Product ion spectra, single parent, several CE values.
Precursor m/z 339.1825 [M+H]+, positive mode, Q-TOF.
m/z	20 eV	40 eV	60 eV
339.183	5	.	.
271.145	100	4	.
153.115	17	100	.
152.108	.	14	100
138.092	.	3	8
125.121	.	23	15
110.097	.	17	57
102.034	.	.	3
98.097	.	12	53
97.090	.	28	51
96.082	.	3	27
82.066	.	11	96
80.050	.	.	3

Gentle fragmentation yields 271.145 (C16H19N2O2+) as the main ion, while stronger fragmentation makes 152.108 (C9H14NO+) the main ion.
Question: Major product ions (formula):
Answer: 271.145 C16H19N2O2+, 152.108 C9H14NO+, 125.121 C8H15N+, 110.097 C7H12N+, 98.097 C6H12N+, 97.090 C6H11N+, 96.082 C6H10N+, 82.066 C5H8N+
Question: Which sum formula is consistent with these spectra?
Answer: C19H22N4O2
Question: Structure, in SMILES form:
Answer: CC(Oc1cccc(C#N)c1)C(=O)N1CCCCC1Cn1cccn1
